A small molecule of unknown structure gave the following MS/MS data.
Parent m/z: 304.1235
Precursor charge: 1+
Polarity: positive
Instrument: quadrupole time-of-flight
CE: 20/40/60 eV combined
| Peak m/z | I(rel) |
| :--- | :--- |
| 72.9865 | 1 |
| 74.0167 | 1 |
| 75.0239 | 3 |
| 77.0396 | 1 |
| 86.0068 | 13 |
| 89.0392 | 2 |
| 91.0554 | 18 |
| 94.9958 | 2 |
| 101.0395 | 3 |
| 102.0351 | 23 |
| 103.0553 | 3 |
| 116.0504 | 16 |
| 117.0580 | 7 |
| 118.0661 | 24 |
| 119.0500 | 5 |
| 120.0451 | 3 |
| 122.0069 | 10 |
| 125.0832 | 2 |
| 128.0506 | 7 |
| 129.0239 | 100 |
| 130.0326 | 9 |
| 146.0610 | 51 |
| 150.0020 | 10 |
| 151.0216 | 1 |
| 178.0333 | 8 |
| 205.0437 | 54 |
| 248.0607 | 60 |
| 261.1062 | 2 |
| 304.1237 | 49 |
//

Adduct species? [M+H]+
Identify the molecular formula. C14H17N5OS
Write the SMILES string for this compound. CC(C)Cn1nnnc1SCCOc1cccc(C#N)c1
Proper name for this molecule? 3-(2-{[1-(2-methylpropyl)-1H-1,2,3,4-tetrazol-5-yl]sulfanyl}ethoxy)benzonitrile
